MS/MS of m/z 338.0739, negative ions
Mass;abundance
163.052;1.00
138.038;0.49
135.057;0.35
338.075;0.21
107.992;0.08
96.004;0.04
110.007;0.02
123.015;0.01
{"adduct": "[M-H]-", "formula": "C15H18ClN3O2S", "precursor_ion": "C15H17ClN3O2S-", "smiles": "CCN(Cc1ccc(Cl)s1)C(=O)Cc1c(C)nc(C)[nH]c1=O", "instrument": "Bruker timsTOF Pro 2", "collision_energy": "stepped 20/40/60 eV", "ccs": "176.3"}
